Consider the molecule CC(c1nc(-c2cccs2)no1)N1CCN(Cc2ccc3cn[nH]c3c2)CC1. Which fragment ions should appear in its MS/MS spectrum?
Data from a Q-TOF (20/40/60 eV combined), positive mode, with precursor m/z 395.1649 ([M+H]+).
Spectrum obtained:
mass/charge           Relative intensity
77.039                4
84.081                5
111.092               4
112.100               5
113.108               19
131.061               97
243.161               100
395.165               20
CCS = 196.3
